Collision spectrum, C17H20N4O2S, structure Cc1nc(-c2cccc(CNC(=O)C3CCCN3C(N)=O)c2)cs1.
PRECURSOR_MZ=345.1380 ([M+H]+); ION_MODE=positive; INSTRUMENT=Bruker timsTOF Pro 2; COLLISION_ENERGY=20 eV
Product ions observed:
| 70.066 | 3 |
| 113.071 | 2 |
| 188.053 | 14 |
| 205.080 | 23 |
| 302.133 | 100 |
| 345.139 | 2 |
CCS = 176.6
